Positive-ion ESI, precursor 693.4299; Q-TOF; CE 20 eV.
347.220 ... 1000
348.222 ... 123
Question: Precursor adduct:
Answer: [2M+H]+
Question: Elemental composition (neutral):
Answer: C17H26N6O2
